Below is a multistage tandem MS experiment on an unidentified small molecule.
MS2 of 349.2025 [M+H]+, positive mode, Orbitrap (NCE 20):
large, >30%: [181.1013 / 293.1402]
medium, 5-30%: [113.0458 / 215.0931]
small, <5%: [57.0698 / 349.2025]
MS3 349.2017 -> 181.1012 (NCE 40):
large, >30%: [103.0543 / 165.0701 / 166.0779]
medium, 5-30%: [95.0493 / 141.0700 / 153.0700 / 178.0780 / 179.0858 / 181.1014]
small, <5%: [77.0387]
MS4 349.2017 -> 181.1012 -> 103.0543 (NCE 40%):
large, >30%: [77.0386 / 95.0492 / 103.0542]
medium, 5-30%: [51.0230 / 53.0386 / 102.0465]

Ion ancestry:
C21H25N4O+ -(C7H12N4O)-> C14H13+ -(C6H6)-> C8H7+
What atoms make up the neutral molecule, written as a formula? C21H24N4O. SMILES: CC(C)(C)n1cnc(C(=O)NCC(c2ccccc2)c2ccccc2)n1.
